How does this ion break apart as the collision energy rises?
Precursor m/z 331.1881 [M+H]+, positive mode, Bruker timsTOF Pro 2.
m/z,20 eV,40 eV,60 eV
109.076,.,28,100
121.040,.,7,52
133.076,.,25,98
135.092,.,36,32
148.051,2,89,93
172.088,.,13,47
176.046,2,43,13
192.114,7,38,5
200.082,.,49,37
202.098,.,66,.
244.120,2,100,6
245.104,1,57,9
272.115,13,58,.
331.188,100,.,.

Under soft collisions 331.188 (C16H23N6O2+) leads; under hard collisions 109.076 (C6H9N2+) leads.
Fragment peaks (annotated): 272.115 C13H14N5O2+, 244.120 C12H14N5O+, 192.114 C10H14N3O+, 176.046 C8H6N3O2+, 172.088 C10H10N3+, 148.051 C7H6N3O+, 135.092 C8H11N2+, 133.076 C8H9N2+. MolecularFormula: C16H22N6O2. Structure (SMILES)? CCOc1cc(NC2CC(=O)N(C)C2c2cnn(C)c2C)ncn1.
